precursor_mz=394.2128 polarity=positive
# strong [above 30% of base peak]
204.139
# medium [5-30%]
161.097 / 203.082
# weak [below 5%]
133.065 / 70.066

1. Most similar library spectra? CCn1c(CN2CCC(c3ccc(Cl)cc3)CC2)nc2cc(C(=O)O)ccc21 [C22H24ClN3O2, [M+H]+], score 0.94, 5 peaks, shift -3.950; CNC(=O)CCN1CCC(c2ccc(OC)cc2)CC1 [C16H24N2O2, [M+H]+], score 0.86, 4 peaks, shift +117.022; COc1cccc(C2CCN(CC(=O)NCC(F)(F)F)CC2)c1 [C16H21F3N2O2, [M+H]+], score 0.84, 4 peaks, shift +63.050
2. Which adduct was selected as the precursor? [M+H]+
3. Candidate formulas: C23H27N3O3 (+0.7 ppm), C21H29F2N3S (+1.3 ppm), C18H30F3N3OS (-1.6 ppm), C18H28ClN7O (+2.9 ppm), C18H33ClFN3OS (+9.8 ppm); 62 CHNOPSFCl formulas within 10 ppm
4. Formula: C23H27N3O3
5. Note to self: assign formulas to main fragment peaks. 204.139 C13H18NO+, 203.082 C11H11N2O2+, 161.097 C11H13O+, 133.065 C9H9O+
6. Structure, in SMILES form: CCn1c(CN2CCC(c3cccc(OC)c3)CC2)nc2cc(C(=O)O)ccc21
7. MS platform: Bruker timsTOF Pro 2
8. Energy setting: 40 eV
9. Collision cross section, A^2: 206.7
